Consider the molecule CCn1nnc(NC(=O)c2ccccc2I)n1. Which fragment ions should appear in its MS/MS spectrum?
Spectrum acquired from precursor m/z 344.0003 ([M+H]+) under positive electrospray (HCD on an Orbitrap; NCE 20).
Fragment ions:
S (>30%) at m/z 343.9998	230.9300	325.9893.
M (5-30%) at m/z 241.9460	297.9835	140.0564.
W (<5%) at m/z 216.0878	315.9688	105.0331.
